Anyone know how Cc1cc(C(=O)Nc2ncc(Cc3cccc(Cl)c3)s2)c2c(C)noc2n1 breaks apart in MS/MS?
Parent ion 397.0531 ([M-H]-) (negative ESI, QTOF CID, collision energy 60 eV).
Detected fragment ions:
strong (>30%): 97.995 147.056 215.057
medium (5-30%): 104.038 106.030 133.041 160.016 172.052 175.044 188.047 189.023 220.995
